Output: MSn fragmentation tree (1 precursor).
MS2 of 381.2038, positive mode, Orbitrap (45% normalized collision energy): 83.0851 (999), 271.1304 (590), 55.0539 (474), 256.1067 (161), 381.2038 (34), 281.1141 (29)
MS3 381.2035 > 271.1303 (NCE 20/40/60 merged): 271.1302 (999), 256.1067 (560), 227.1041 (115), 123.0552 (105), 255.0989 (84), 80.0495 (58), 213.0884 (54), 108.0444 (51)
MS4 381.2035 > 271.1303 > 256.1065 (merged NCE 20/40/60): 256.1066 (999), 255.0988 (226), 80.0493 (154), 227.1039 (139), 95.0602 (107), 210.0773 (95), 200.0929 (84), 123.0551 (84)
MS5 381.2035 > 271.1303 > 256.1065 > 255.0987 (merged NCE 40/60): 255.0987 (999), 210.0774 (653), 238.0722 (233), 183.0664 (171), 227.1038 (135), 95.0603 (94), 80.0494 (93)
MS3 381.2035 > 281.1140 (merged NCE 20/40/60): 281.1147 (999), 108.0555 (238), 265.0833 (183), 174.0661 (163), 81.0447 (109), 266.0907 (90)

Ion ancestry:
C20H25N6O2+ -(C7H10O)-> C13H15N6O+ -(CH3)-> C12H12N6O+ -(H)-> C12H11N6O+
C20H25N6O2+ -(C6H12O)-> C14H13N6O+
ADDUCT	[M+H]+
FORMULA	C20H24N6O2
SMILES	n1(C)ncc2c(Nc3ccc(OC)c(NC(=O)C4CCCCC4)c3)ncnc21
